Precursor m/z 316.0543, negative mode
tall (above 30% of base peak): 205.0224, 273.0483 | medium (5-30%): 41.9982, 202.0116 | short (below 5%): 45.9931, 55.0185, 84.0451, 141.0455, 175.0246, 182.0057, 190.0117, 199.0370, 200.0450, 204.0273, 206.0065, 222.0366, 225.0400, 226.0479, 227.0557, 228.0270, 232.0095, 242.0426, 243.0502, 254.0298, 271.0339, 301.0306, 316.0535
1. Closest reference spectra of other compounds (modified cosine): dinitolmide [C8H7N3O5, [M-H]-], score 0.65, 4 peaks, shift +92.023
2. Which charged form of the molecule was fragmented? [M-H]-
3. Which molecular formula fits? C12H10F3N3O4
4. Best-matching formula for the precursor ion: C12H9F3N3O4-
5. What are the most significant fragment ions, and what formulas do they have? 273.0483 C11H8F3N2O3-, 227.0557 C11H8F3NO-, 41.9982 CNO-
6. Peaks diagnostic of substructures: 41.9982 = cyanate
7. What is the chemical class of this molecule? Organoheterocyclic compounds > Azolidines > Imidazolidines
8. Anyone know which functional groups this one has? imide; nitro; urea; benzene ring; trifluoromethyl
9. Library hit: nilutamide
10. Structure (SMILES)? CC1(C)NC(=O)N(c2ccc([N+](=O)[O-])c(C(F)(F)F)c2)C1=O
11. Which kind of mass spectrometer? Orbitrap ID-X
12. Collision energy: NCE 45%
